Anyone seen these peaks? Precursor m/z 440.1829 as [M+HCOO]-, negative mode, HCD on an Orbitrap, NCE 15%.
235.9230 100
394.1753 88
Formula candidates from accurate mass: C22H25N3O4 (+0.5 ppm), C16H26N7O3P (+3.1 ppm), C16H34N3O2PS2 (+4.3 ppm), C14H29F4N3O3S (-4.8 ppm), C11H27F2N5O8 (+4.9 ppm); 44 CHNOPSFCl formulas within 5 ppm. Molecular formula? C22H25N3O4.
